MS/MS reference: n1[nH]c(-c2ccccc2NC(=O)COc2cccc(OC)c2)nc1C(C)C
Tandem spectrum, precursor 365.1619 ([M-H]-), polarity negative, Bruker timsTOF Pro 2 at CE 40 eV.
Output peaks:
    (201.1145 100) C11H13N4-
    (123.0448 13) C7H7O2-
    (241.1092 10) C13H13N4O-
    (108.0210 9)
    (185.0826 7) C10H9N4-
    (186.0917 5)
    (198.1037 5)
    (170.0486 4)
    (213.1127 4) C12H13N4-
    (211.0983 3) C12H11N4-
    (144.0449 3) C9H6NO-
CCS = 187.9
